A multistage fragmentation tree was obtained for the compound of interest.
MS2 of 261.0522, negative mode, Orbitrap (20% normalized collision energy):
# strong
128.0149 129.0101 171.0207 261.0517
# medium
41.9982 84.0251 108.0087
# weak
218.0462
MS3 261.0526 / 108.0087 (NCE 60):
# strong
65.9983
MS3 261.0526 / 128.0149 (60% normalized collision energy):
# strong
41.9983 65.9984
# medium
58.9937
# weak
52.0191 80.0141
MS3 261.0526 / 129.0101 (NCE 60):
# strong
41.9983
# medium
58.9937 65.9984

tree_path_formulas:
C9H10FN2O6-, minus C4H8FNO4 gives C5H2NO2-
C9H10FN2O6-, minus C4H7NO4 gives C5H3FNO2-
C9H10FN2O6-, minus C5H8O4 gives C4H2FN2O2-
What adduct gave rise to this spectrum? [M-H]-. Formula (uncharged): C9H11FN2O6. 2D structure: O=c1[nH]c(=O)n(C2OC(CO)C(O)C2O)cc1F. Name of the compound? 5-Fluorouridine.
